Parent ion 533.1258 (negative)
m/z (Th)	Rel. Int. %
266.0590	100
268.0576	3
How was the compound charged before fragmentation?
[2M-H]-
Mass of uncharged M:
267.0662
Q: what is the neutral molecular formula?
C13H14ClNO3
Formula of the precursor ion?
C26H27Cl2N2O6-
Major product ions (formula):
266.0590 C13H13ClNO3-
IHD?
7
Which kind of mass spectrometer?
Bruker timsTOF Pro 2
Which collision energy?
20 eV
Collision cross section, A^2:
215.3
